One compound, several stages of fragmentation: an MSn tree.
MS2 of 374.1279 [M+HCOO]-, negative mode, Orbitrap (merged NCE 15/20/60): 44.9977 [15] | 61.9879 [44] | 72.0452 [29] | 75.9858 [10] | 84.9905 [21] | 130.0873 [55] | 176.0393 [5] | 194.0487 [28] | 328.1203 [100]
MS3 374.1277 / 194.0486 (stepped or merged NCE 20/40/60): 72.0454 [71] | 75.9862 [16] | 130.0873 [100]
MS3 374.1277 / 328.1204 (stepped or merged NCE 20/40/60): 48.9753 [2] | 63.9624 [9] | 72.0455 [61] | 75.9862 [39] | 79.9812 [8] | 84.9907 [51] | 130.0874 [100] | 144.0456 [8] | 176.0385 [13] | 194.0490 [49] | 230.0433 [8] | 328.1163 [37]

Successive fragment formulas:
C16H24NO7S-, minus C10H12O3 gives C6H12NO4S-
C16H24NO7S-, minus CH2O2 gives C15H22NO5S-
Which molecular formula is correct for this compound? C15H23NO5S. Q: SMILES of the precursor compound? COc1ccc(CCS(=O)(=O)NCC2(O)CCOCC2)cc1.
